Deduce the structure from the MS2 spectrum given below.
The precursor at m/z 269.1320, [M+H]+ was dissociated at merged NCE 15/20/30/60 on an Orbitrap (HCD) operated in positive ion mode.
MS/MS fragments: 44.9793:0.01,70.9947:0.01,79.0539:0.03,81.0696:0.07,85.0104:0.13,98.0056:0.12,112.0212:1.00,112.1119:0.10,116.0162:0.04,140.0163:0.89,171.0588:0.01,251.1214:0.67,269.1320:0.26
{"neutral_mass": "268.1245", "precursor_ion": "C13H21N2O2S+", "fragments": "251.1214 C13H19N2OS+; 140.0163 C6H6NOS+; 112.0212 C5H6NS+", "neutral_losses": "H2O (water) to 251.1214", "formula": "C13H20N2O2S", "rdbe": "5", "smiles": "c1scnc1CCC(=O)N(C)CC1(O)CCCC1"}
